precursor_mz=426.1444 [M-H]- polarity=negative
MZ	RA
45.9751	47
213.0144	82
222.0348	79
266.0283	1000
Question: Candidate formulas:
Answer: C18H23F6N3S (0.0 ppm), C15H30ClF4N3S2 (+2.6 ppm), C14H26ClF4N3O5 (+4.6 ppm), C20H27ClFN3O2S (+4.7 ppm); 90 CHNOPSFCl formulas within 5 ppm
Question: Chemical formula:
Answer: C18H23F6N3S
Question: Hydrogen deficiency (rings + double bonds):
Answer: 6
Question: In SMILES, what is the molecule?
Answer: CN(C)C1CCCCC1NC(=S)NCc1cc(C(F)(F)F)cc(C(F)(F)F)c1
Question: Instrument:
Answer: Orbitrap ID-X
Question: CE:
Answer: 60% (normalized)
